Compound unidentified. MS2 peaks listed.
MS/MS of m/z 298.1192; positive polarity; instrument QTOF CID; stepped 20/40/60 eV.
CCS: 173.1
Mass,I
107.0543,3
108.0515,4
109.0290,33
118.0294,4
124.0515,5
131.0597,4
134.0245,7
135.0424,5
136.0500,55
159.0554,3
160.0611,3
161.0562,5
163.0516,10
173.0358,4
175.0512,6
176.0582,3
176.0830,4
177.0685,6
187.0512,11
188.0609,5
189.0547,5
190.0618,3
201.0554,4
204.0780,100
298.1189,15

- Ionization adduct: [M+H]+
- Composition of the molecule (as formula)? C16H15N3O3
- Best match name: N-(1-methyl-1H-pyrazol-4-yl)-3-(phenoxymethyl)furan-2-carboxamide
- Enter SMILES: Cn1cc(NC(=O)c2occc2COc2ccccc2)cn1
